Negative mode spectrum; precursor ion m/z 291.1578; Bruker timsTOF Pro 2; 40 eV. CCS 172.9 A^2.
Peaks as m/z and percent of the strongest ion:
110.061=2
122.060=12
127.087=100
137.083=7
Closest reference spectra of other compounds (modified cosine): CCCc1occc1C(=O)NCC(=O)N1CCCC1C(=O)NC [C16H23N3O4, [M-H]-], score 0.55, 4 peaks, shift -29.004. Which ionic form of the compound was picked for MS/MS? [M-H]-. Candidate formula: C13H20N6O2. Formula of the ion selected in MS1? C13H19N6O2-. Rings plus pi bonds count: 7. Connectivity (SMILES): CN(C)c1ncc(NC(=O)N2CCCC(C(N)=O)C2)cn1.
